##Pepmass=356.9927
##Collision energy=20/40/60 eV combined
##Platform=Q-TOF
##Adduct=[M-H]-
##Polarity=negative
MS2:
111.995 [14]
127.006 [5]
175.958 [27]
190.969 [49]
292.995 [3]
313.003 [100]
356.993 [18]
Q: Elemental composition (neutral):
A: C11H10ClF3N2O4S
Q: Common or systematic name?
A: (3S,4S)-1-[(5-chloropyridin-3-yl)sulfonyl]-4-(trifluoromethyl)pyrrolidine-3-carboxylic acid
Q: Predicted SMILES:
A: O=C(O)C1CN(S(=O)(=O)c2cncc(Cl)c2)CC1C(F)(F)F
